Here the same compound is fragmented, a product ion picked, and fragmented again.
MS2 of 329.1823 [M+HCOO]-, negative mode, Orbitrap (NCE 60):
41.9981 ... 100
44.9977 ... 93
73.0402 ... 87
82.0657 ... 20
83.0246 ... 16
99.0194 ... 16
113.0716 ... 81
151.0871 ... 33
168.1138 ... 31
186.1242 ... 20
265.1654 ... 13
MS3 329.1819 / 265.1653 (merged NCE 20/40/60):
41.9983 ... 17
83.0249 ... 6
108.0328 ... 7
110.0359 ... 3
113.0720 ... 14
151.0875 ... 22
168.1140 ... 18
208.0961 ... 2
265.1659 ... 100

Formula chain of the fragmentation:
C14H25N4O5-, minus CH4O3 gives C13H21N4O2-
formula: C13H24N4O3
smiles: CC(C)CC(NC(=O)C1CCCN1)C(=O)NCC(N)=O
name: Melanostatin
reported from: Streptomyces clavifer
